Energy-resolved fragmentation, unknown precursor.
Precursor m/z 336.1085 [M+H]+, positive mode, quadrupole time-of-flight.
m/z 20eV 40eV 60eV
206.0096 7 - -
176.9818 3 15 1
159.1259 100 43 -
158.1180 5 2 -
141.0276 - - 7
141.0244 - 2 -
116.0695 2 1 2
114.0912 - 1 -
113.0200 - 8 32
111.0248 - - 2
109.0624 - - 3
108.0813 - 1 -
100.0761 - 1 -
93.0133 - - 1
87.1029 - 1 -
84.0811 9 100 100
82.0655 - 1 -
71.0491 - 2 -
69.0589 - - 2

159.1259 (C8H17NO2+) rules the low-energy spectrum, and 84.0811 (C5H10N+) rules the high-energy one.
{"fragments": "176.9818 C6H3F2O2S+; 159.1259 C8H17NO2+; 113.0200 C6H3F2+; 84.0811 C5H10N+", "formula": "C14H19F2NO4S", "smiles": "COCC1CN(S(=O)(=O)c2cccc(F)c2F)CC(C)(C)O1"}
